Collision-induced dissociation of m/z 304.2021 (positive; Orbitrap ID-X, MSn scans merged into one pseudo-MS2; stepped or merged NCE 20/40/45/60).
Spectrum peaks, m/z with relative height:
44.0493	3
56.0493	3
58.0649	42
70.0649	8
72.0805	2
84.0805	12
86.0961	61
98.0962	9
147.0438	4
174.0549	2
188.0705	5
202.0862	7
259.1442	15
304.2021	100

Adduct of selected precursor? [M+H]+
Give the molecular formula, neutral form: C17H25N3O2
Precursor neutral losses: C2H7N (dimethylamine or ethylamine) to 259.1442
Name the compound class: Phenylpropanoids and polyketides > Coumarins and derivatives
Enter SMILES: CN(C)CCCNCCCNc1cc(=O)oc2ccccc12
